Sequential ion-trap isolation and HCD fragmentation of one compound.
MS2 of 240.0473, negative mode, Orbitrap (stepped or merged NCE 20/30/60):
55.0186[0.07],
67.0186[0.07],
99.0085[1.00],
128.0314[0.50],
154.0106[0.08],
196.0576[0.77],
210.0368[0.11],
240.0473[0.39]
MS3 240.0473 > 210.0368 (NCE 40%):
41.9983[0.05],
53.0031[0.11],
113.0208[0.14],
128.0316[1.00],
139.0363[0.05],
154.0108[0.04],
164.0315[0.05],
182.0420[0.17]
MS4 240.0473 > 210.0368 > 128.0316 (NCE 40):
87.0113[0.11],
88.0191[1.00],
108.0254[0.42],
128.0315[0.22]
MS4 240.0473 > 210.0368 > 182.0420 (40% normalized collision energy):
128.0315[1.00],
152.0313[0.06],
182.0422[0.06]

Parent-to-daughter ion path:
C11H8F2NO3- -(CH2O)-> C10H6F2NO2- -(C4H2O2)-> C6H4F2N-
C11H8F2NO3- -(CH2O)-> C10H6F2NO2- -(CO)-> C9H6F2NO-
Which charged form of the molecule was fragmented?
[M-H]-
What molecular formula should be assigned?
C11H9F2NO3
Give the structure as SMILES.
O=C(O)C1CC(=O)N(c2cc(F)cc(F)c2)C1
